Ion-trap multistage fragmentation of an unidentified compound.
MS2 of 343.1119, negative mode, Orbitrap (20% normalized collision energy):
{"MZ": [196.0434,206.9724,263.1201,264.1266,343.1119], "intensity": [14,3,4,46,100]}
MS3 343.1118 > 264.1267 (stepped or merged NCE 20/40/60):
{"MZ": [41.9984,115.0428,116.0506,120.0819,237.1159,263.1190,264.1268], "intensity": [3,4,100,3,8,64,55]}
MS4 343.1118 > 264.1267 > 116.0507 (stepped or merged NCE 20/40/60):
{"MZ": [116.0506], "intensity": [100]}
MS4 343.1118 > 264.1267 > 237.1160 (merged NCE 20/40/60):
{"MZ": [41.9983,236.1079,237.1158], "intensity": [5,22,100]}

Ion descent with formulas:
C18H19N2O3S- -(CH3O2S)-> C17H16N2O- -(C9H10NO)-> C8H6N-
C18H19N2O3S- -(CH3O2S)-> C17H16N2O- -(CHN)-> C16H15NO-
Ion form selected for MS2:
[M-H]-
Assigned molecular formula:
C18H20N2O3S
Which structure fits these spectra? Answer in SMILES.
c1(NC(=O)c2ccc3c(c2)CCN3S(C)(=O)=O)ccc(CC)cc1
